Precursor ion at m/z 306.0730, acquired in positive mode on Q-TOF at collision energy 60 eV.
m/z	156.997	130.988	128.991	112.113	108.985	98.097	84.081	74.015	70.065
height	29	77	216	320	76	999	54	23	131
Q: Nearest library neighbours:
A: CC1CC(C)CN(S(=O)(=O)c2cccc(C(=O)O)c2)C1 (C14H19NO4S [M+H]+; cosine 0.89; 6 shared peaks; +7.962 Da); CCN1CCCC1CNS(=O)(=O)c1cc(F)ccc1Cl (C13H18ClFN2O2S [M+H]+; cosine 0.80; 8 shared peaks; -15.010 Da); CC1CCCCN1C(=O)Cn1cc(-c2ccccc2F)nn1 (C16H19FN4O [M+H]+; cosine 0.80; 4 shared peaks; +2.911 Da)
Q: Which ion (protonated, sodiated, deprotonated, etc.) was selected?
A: [M+H]+
Q: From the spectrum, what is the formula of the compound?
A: C13H17ClFNO2S
Q: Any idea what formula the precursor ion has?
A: C13H18ClFNO2S+
Q: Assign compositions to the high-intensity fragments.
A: 128.991 C6H3ClF+; 112.113 C7H14N+; 98.097 C6H12N+
Q: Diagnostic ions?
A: 84.081 = tetrahydropyridinium (piperidine type)
Q: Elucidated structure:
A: CC1CC(C)CN(S(=O)(=O)c2ccc(F)c(Cl)c2)C1
